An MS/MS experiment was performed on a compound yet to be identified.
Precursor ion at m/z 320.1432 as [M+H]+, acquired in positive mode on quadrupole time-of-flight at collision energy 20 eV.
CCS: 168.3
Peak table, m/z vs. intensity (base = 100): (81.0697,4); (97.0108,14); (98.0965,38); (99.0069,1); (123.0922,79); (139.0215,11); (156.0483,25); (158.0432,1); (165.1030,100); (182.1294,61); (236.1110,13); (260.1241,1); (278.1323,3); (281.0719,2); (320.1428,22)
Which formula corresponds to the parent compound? C16H21N3O2S
Top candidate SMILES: Cc1nc(C2(NC(=O)CCc3cccs3)CCCCC2)no1
